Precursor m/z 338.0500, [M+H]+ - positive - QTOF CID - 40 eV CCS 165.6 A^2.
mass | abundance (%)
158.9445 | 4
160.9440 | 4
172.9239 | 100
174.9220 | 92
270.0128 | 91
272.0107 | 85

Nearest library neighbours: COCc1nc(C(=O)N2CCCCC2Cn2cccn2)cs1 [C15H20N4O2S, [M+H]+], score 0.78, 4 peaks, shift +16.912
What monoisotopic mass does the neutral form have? 337.0426
Assigned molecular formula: C14H16BrN3O2
Can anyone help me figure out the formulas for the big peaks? 270.0128 C11H13BrNO2+; 172.9239 C5H2BrO2+
functional_groups: amide, piperidine, furan, pyrazole, aryl bromide
Putative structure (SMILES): O=C(c1ccc(Br)o1)N1CCCCC1Cn1cccn1
